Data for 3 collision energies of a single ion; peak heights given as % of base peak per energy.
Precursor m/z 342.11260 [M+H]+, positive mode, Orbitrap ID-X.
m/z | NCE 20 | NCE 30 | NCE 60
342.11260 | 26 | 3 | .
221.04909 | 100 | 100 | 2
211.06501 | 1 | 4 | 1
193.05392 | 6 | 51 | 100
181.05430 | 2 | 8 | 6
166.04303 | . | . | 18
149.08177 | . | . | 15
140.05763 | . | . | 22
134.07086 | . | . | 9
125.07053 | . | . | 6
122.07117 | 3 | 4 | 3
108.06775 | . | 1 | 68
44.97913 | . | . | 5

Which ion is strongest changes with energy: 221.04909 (C9H9N4OS+) at the low end, 193.05392 (C8H9N4S+) at the high end.
Identify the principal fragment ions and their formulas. 221.04909 C9H9N4OS+; 193.05392 C8H9N4S+; 166.04303 C7H8N3S+; 149.08177 C7H9N4+. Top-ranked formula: C15H15N7OS. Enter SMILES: Cc1cc(C)n2nc(SCC(=O)NN=Cc3cccnc3)nc2n1.
